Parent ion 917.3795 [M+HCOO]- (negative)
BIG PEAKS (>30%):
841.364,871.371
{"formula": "C42H52N10O11", "neutral_losses": "CH2O2 (formic acid from the adduct) to 871.371", "smiles": "CC(NC(=O)CN)C(=O)NC(CO)C(=O)NC(Cc1ccccc1)C(=O)NC(Cc1ccc(O)cc1)C(=O)NC(CO)C(=O)NC(Cc1c[nH]c2ccccc12)C(=O)NCC(N)=O", "name": "Leucokinin VIII", "instrument": "Orbitrap ID-X", "collision_energy": "NCE 15"}
